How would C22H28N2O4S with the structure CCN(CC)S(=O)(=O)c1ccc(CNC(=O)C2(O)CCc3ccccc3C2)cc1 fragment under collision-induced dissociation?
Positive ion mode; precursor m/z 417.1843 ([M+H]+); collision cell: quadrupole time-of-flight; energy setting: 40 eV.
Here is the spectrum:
strong (> 30 %): m/z 162.1287 [C11H16N+]
medium (5–30 %): m/z 91.0549 [C7H7+] 131.0863 [C10H11+]
weak (≤ 5 %): m/z 120.0485 [C4H10NOS+] 129.0708 [C10H9+] 147.1051 [C10H13N+]
